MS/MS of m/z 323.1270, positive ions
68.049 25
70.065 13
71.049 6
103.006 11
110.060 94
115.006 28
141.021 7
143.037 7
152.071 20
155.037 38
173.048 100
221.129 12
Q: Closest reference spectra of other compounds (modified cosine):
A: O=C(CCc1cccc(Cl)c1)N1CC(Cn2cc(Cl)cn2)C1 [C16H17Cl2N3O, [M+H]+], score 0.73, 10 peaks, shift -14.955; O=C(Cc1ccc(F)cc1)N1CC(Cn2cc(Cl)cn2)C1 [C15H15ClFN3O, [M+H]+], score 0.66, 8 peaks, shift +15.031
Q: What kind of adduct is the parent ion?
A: [M+H]+
Q: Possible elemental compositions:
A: C15H19ClN4O2 (+0.2 ppm), C12H22N2O6S (-0.4 ppm), C15H27ClOS2 (+1.7 ppm), C12H23Cl2F3N2 (+2.1 ppm); 30 CHNOPSFCl formulas within 5 ppm
Q: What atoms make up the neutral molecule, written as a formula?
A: C15H19ClN4O2
Q: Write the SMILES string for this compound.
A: Cc1noc(C)c1CCC(=O)N1CC(Cn2cc(Cl)cn2)C1
Q: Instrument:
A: Orbitrap ID-X
Q: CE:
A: NCE 45%
